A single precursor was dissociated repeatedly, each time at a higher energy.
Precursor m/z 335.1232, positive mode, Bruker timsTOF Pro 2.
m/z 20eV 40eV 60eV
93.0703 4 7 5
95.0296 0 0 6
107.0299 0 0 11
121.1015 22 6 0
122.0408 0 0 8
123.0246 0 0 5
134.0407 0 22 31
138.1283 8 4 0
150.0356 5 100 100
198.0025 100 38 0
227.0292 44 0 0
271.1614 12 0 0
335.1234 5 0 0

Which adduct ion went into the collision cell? [M+H]+
Dominant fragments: 198.0025 C8H5FNO2S+; 134.0407 C8H5FN+; 121.1015 C9H13+
Formula: C17H19FN2O2S
Proposed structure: O=S(=O)(c1c[nH]c2cccc(F)c12)N1CC2(CCC2)C1C1CC1
Compound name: 3-({1-cyclopropyl-2-azaspiro[3.3]heptan-2-yl}sulfonyl)-4-fluoro-1H-indole
